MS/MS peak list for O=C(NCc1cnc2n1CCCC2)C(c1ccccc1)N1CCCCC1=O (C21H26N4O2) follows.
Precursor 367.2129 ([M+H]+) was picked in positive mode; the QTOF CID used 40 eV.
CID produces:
135.0922[1.00] "C8H11N2+";
188.1077[0.16] "C12H14NO+";
123.0920[0.05] "C7H11N2+";
152.1187[0.02] "C8H14N3+"
Collision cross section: 186.2
